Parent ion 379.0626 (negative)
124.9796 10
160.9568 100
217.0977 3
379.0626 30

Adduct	[M-H]-
Formula	C18H18Cl2N2O3
Precursor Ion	C18H17Cl2N2O3-
Fragments	217.0977 C12H13N2O2-; 160.9568 C6H3Cl2O-; 124.9796 C6H2ClO-
Smiles	O=C(O)c1cccnc1CN1CCCC(Oc2ccc(Cl)c(Cl)c2)C1
Name	2-{[3-(3,4-dichlorophenoxy)piperidin-1-yl]methyl}pyridine-3-carboxylic acid
Instrument	Bruker timsTOF Pro 2
Collision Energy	20/40/60 eV combined
Ccs	196.5
